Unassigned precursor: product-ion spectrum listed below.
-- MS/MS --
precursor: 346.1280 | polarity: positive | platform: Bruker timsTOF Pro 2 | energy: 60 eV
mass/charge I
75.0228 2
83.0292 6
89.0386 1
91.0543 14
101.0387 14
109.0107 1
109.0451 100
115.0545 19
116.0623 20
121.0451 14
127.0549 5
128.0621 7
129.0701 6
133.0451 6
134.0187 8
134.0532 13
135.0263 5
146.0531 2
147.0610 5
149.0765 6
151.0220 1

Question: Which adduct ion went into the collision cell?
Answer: [M+H]+
Question: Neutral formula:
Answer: C19H20FNO2S
Question: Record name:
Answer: 4-({[1-(2-fluorophenyl)cyclopropyl]methyl}amino)-3,4-dihydro-2H-1lambda6-benzothiopyran-1,1-dione
Question: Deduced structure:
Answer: O=S1(=O)CCC(NCC2(c3ccccc3F)CC2)c2ccccc21
